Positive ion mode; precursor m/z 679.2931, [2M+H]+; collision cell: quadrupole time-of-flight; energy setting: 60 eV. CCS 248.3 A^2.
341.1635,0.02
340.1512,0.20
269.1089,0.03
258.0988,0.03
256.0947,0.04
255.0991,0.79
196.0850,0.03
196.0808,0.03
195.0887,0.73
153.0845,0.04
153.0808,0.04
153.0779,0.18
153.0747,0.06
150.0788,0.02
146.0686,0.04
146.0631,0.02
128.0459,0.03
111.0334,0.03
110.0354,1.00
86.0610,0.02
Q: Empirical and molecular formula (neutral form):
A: C16H17N7O2
Q: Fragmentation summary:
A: 340.1512 C16H18N7O2+, 195.0887 C8H11N4O2+, 153.0779 C6H9N4O+, 110.0354 C4H4N3O+
Q: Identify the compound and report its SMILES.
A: Cn1cnc(C(=O)N2CCOCC2c2ncnn2-c2ccccc2)n1
